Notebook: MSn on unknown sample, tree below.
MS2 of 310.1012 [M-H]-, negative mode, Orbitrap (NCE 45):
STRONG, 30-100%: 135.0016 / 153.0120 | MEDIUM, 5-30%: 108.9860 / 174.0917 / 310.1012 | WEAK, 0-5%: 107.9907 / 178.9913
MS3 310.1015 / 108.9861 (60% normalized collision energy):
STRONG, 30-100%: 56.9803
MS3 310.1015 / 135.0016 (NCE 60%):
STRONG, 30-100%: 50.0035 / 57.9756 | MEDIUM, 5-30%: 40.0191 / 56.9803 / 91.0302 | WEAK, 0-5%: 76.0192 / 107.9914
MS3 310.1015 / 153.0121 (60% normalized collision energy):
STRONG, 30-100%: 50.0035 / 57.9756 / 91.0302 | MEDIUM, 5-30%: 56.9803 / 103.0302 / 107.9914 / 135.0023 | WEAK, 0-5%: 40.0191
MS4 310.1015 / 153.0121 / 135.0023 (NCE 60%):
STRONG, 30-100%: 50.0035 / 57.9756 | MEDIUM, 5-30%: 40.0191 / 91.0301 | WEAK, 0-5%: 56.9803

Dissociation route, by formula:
C17H16N3OS-, minus C11H13NO gives C6H3N2S-
- What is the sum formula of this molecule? C17H17N3OS
- Elucidated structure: CCC(C)c1ccccc1NC(=O)c1ccc2nsnc2c1
